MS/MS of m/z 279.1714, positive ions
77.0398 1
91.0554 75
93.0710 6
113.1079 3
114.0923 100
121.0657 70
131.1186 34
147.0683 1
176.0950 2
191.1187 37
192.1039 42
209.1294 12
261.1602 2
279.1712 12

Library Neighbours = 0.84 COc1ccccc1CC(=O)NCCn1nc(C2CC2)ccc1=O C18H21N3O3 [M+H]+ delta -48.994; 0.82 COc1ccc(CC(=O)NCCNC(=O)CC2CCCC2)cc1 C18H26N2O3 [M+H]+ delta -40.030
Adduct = [M+H]+
Neutral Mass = 278.1630
Formula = C15H22N2O3
Fragments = 192.1039 C11H14NO2+; 191.1187 C11H15N2O+; 121.0657 C8H9O+; 114.0923 C6H12NO+; 91.0554 C7H7+
Groups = amide; methoxy; benzene ring
Smiles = COc1ccccc1CC(=O)NCCNC(=O)C(C)C
Instrument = Bruker timsTOF Pro 2
Collision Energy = stepped 20/40/60 eV
Ccs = 168.3
